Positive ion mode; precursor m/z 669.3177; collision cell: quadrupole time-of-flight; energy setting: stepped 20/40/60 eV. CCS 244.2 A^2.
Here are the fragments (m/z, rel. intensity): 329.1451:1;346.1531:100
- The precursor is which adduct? [2M+Na]+
- Elemental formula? C19H21N3O2
- Give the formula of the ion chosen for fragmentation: C38H42N6NaO4+
- MS2 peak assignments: 346.1531 C19H21N3NaO2+
